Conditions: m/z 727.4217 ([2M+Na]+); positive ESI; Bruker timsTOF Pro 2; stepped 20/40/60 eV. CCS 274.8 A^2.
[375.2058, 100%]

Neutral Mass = 352.2151
Formula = C22H28N2O2
Rdbe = 10
